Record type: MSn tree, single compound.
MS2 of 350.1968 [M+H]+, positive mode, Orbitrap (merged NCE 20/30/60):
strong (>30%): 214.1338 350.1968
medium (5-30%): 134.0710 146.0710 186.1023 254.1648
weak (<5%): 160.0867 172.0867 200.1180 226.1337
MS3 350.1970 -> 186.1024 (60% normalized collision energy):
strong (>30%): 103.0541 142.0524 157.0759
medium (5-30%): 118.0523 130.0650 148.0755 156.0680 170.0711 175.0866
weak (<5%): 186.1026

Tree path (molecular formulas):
C20H24N5O+ -(C9H12N2O)-> C11H12N3+
formula: C20H23N5O
smiles: C(Oc1ccc(C2CC2)nn1)C1CCN(c2nc3ccccc3[nH]2)CC1
